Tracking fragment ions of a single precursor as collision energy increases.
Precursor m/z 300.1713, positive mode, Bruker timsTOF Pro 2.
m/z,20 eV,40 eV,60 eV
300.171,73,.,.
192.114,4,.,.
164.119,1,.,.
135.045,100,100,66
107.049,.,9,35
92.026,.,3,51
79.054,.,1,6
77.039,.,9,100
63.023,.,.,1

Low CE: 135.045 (C8H7O2+) most intense. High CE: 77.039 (C6H5+) most intense.
adduct	[M+H]+
formula	C17H21N3O2
smiles	COc1ccc(C(=O)N2CCCC(c3cc(C)[nH]n3)C2)cc1
